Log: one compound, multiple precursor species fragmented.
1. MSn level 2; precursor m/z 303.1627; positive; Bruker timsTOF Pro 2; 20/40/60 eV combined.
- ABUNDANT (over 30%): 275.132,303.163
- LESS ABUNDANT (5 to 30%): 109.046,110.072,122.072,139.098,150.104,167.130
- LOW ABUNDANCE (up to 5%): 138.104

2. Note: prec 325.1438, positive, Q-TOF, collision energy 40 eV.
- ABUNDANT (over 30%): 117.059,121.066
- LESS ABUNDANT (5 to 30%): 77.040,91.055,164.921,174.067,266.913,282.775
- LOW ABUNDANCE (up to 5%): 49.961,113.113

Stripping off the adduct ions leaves 302.1554 from 303.1627 as [M+H]+, 302.1546 from 325.1438 as [M+Na]+.
{"formula": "C16H19FN4O", "fragments": "from the [M+H]+ precursor, 275.132 C14H16FN4O+, 109.046 C7H6F+", "smiles": "Cn1c(CNC(=O)Cc2cccc(F)c2)nnc1C1CCC1"}
